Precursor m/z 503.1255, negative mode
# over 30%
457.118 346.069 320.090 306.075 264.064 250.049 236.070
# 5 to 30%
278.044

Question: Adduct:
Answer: [M+HCOO]-
Question: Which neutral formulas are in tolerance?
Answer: C26H19FN2O5 (-1.1 ppm), C14H27F4N2O6PS (+2.1 ppm), C28H23ClO4 (-2.6 ppm), C14H31Cl2F2N4O2PS (+4.9 ppm); 169 CHNOPSFCl formulas within 5 ppm
Question: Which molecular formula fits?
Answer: C26H19FN2O5
Question: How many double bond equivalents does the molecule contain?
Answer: 18
Question: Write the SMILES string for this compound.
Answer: O=C(c1ccccc1)c1cn(CC(=O)Nc2ccc(F)cc2)c2cc3c(cc2c1=O)OCCO3
Question: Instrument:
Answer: Orbitrap ID-X
Question: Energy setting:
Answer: NCE 20/30/60 merged
